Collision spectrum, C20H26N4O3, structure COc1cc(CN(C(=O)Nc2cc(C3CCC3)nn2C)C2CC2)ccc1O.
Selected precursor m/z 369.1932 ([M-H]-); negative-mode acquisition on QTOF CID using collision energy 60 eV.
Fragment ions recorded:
weak (<5%): 118.029 / 134.036 / 175.066 / 123.044
medium (5-30%): 108.022 / 121.029 / 134.024 / 107.049 / 149.060 / 160.040 / 136.041 / 146.024 / 91.019 / 150.105
strong (>30%): 162.056 / 135.045 / 122.072 / 176.073 / 147.032
